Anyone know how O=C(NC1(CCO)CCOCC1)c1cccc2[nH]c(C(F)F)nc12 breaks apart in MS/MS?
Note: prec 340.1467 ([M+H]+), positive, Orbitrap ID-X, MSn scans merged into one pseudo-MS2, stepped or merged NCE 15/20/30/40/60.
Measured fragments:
strong (>30%): 212.0633 213.0473
medium (5-30%): 90.0339 116.0370 117.0448 140.0308 155.0240 167.0417 185.0523 193.0410 195.0369 195.0478
